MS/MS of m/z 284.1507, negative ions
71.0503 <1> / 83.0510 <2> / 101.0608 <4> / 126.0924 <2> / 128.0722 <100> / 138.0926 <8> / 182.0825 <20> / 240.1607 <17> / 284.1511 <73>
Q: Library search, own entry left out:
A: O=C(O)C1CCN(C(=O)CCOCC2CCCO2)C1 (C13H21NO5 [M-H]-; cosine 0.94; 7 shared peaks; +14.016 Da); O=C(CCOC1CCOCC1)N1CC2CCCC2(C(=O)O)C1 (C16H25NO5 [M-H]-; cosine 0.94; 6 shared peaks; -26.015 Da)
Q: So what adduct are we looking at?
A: [M-H]-
Q: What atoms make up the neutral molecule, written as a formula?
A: C14H23NO5
Q: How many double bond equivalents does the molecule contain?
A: 4
Q: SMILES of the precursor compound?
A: O=C(O)C1CCCN(C(=O)CCOCC2CCCO2)C1
Q: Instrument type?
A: Bruker timsTOF Pro 2
Q: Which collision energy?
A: stepped 20/40/60 eV
Q: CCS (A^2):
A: 167.3
